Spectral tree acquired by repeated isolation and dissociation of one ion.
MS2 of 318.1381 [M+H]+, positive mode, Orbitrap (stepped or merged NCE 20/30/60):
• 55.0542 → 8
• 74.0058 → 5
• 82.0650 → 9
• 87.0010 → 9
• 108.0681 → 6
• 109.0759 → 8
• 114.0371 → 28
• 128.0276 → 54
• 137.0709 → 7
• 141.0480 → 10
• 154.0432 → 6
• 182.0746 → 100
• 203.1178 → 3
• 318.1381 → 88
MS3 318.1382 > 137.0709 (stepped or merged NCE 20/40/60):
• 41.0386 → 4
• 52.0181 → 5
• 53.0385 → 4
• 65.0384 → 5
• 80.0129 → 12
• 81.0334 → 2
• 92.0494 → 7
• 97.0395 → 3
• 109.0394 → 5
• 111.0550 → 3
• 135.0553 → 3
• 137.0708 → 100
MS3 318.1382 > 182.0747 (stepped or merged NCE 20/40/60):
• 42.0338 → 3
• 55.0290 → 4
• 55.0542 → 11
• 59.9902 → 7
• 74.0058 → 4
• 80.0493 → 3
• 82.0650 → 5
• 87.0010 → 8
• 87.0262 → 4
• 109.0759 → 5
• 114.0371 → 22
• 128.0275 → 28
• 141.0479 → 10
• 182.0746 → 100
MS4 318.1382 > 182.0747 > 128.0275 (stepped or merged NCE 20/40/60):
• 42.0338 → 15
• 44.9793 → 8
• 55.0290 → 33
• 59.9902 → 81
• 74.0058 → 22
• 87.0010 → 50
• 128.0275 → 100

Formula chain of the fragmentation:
C15H20N5OS+ -(C8H11N3S)-> C7H9N2O+
C15H20N5OS+ -(C7H8N2O)-> C8H12N3S+ -(C4H6)-> C4H6N3S+
What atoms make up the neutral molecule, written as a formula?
C15H19N5OS
Report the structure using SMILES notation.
Cc1nsc(N2CCC(COc3ccc(C4CC4)nn3)C2)n1
